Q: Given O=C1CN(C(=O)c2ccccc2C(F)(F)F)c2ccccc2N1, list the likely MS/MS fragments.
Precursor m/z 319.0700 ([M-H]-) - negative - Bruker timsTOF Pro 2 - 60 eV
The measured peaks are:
intense, >30% | 132.0337, 145.0266, 117.0458, 145.0401
faint, <5% | 68.9950, 118.0331, 202.0579, 147.0553, 202.0524, 133.0460, 203.0641, 104.0391, 203.0613
CCS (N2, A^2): 165.8
